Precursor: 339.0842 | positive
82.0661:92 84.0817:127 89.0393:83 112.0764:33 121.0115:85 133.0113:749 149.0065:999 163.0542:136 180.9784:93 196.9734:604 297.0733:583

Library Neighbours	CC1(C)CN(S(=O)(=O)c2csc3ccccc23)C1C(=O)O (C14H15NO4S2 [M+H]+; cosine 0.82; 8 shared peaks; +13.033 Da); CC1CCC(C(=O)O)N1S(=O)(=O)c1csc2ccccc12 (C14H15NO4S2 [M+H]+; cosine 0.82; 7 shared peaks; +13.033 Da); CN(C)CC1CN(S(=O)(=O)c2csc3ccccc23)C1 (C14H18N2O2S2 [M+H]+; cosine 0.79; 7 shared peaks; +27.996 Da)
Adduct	[M+H]+
Formula	C15H18N2O3S2
Precursor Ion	C15H19N2O3S2+
Fragments	297.0733 C13H17N2O2S2+; 196.9734 C8H5O2S2+; 180.9784 C8H5OS2+; 133.0113 C8H5S+; 84.0817 C5H10N+
Smiles	CC(=O)N1CCC(CNS(=O)(=O)c2csc3ccccc23)C1
Instrument	Bruker timsTOF Pro 2
Collision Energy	40 eV
Ccs	175.1
